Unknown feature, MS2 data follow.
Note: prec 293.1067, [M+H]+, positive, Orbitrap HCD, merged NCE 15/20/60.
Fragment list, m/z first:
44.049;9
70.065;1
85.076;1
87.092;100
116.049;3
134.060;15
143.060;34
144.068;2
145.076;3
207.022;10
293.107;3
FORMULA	C13H16N4O2S
SMILES	O=S(=O)(Nc1cccc2cccnc12)N1CCNCC1
